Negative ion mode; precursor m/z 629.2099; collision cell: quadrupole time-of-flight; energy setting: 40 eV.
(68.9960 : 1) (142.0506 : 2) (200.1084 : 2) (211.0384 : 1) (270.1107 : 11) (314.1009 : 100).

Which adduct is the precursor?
[2M-H]-
Elemental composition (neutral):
C15H16F3NO3
Give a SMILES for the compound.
O=C(O)C(C)N(C)C(=O)C1CC1c1ccccc1C(F)(F)F
Identify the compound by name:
2-(N-methyl-1-{2-[2-(trifluoromethyl)phenyl]cyclopropyl}formamido)propanoic acid
